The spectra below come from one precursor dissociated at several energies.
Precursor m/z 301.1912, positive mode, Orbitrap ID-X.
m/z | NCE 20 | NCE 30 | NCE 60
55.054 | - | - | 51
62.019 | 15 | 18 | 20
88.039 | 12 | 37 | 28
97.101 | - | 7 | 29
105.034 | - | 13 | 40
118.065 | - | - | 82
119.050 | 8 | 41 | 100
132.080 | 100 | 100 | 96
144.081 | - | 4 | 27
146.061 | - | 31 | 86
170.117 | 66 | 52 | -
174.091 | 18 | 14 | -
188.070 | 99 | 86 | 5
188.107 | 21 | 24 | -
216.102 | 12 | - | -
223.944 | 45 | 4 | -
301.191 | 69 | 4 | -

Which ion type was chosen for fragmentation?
[M+H]+
Fragmentation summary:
216.102 C13H14NO2+, 188.070 C11H10NO2+, 174.091 C11H12NO+, 170.117 C9H16NO2+, 144.081 C10H10N+, 132.080 C9H10N+, 118.065 C8H8N+, 97.101 C7H13+
Write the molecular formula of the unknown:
C18H24N2O2
Give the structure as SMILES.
c1(CC(NCC2CCCCC2)C(=O)O)c[nH]c2ccccc12
Identify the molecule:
N-(cyclohexylmethyl)tryptophan
